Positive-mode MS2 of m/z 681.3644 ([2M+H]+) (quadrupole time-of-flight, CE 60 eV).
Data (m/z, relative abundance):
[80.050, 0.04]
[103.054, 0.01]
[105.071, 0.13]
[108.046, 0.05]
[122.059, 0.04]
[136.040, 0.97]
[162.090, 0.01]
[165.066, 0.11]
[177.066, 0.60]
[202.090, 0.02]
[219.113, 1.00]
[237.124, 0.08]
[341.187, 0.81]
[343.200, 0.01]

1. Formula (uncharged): C20H24N2O3
2. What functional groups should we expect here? amide; benzene ring; pyridine; piperidine
3. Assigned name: 1-methyl-4-[4-(2-phenylethoxy)piperidine-1-carbonyl]-1,2-dihydropyridin-2-one
4. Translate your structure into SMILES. Cn1ccc(C(=O)N2CCC(OCCc3ccccc3)CC2)cc1=O
